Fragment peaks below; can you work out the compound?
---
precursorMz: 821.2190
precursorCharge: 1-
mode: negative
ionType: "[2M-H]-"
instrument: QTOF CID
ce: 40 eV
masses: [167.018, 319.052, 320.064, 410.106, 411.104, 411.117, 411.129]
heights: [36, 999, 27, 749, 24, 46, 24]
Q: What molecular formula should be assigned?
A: C22H21NO5S
Q: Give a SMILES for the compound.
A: O=C(O)CCc1ccc(S(=O)(=O)Nc2ccc(OCc3ccccc3)cc2)cc1
